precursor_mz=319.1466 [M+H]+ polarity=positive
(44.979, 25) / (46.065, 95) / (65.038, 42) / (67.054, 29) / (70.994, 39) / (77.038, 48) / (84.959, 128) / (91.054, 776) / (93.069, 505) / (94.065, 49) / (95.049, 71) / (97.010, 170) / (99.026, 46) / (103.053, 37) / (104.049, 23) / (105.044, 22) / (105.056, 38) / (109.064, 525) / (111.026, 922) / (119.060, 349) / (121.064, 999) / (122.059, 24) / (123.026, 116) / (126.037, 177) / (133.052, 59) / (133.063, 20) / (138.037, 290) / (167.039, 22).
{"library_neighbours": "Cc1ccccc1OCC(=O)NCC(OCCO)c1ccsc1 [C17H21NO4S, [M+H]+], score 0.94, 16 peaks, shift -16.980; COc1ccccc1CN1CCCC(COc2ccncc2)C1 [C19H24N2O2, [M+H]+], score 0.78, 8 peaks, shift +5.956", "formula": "C17H22N2O2S", "smiles": "C(NC(=O)COc1ccccc1C)C(c1cccs1)N(C)C", "instrument": "Orbitrap ID-X", "collision_energy": "NCE 60%"}
